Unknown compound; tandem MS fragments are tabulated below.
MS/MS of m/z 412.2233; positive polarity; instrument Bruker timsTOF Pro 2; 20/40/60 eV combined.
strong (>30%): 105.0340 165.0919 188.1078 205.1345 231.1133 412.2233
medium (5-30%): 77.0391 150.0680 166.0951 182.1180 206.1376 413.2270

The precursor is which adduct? [M+H]+. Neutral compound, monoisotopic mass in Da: 411.2158. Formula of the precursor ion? C23H30N3O4+. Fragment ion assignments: 231.1133 C13H15N2O2+; 205.1345 C12H17N2O+; 188.1078 C12H14NO+; 165.0919 C10H13O2+; 105.0340 C7H5O+. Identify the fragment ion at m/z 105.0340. C7H5O+. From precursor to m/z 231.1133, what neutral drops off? C10H15NO2. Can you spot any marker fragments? 105.0340 = benzoyl; 77.0391 = phenyl. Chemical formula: C23H29N3O4. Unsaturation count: 11. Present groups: amide, methoxy, urea, benzene ring, piperidine. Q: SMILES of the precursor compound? COc1ccc(CCNC(=O)NC2CCN(C(=O)c3ccccc3)CC2)cc1OC.
